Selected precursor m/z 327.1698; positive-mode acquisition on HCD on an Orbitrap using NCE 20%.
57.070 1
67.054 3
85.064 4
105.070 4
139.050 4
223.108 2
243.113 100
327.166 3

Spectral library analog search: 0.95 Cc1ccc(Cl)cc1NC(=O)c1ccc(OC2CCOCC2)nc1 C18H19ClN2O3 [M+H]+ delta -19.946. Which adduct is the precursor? [M+H]+. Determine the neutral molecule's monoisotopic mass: 326.1630. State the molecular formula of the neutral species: C19H22N2O3. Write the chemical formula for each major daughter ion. 243.113 C14H15N2O2+; 139.050 C6H7N2O2+; 105.070 C8H9+; 85.064 C5H9O+. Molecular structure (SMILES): O1CCC(Oc2ccc(C(=O)NC(C)c3ccccc3)cn2)CC1.
